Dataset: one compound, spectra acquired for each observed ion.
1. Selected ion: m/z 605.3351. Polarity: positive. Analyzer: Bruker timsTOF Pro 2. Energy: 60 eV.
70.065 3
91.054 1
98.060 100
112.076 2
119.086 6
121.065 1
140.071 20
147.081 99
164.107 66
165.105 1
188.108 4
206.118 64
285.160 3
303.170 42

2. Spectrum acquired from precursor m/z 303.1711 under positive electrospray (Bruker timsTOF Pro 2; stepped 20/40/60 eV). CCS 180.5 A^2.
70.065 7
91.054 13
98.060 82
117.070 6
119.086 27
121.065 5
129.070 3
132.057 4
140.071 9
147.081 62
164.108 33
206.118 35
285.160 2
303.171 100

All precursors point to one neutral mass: 302.1639 from 605.3351 as [2M+H]+, 302.1638 from 303.1711 as [M+H]+.
FORMULA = C17H22N2O3
FRAGMENTS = from the [M+H]+ precursor, 206.118 C12H16NO2+, 164.108 C10H14NO+, 147.081 C10H11O+, 119.086 C9H11+, 98.060 C5H8NO+
SMILES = Cc1cccc2c1OCC(NC(=O)CC1CCCC(=O)N1)C2
